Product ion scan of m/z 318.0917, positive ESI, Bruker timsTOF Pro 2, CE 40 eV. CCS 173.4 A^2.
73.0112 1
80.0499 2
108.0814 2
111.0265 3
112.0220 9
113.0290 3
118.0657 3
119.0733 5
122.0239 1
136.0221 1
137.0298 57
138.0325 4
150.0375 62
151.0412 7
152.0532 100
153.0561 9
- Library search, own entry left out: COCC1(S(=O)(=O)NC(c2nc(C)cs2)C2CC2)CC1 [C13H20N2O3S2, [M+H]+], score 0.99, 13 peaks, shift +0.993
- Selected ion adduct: [M+H]+
- what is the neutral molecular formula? C15H15N3O3S
- Which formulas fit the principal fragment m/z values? 152.0532 C8H10NS+, 150.0375 C8H8NS+, 137.0298 C7H7NS+
- Connectivity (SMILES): Cc1csc(C(NC(=O)c2cccc(C(=O)O)n2)C2CC2)n1
- Identify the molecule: 6-{[cyclopropyl(4-methyl-1,3-thiazol-2-yl)methyl]carbamoyl}pyridine-2-carboxylic acid
